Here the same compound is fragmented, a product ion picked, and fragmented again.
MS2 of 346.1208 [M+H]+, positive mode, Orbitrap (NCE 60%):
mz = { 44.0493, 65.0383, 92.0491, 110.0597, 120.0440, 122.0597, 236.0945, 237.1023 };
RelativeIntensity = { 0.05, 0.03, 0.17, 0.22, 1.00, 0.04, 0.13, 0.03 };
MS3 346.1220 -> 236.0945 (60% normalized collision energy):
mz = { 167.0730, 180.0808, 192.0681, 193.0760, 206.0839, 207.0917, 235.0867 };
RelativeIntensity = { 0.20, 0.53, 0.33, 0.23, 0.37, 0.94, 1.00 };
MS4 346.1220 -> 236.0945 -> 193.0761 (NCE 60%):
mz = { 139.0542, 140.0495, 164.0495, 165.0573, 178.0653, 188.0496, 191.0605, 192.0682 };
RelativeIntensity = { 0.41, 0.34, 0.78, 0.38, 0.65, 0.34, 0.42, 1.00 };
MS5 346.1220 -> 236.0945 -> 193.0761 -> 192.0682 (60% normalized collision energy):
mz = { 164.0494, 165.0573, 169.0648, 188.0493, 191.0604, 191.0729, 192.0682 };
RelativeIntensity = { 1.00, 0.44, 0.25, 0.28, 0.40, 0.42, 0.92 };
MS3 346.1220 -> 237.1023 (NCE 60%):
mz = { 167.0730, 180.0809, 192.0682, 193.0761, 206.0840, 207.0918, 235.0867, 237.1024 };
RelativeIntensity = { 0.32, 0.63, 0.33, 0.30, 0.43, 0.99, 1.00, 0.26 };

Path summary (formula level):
C17H20N3O3S+ -(C2H8NO2S)-> C15H12N2O+ -(C2H3O)-> C13H9N2+ -(H)-> C13H8N2+
C17H20N3O3S+ -(C2H7NO2S)-> C15H13N2O+
What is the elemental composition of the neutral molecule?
C17H19N3O3S
Predicted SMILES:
Cc1ccc(C(=O)N2CCc3ccc(S(=O)(=O)N(C)C)cc32)cn1
